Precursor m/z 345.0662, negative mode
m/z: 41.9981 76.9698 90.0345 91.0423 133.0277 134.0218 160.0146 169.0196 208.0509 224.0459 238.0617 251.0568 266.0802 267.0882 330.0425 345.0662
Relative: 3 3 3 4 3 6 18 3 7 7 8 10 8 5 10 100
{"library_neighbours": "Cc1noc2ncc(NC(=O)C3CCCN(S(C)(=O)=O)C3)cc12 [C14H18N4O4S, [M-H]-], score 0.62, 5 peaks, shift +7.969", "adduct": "[M-H]-", "formula": "C15H14N4O4S", "fragments": "330.0425 C14H10N4O4S-, 251.0568 C13H7N4O2-, 160.0146 C7H2N3O2-", "smiles": "Cc1noc2ncc(NC(=O)c3cccc(NS(C)(=O)=O)c3)cc12", "instrument": "Orbitrap ID-X", "collision_energy": "stepped or merged NCE 20/30/45/60"}
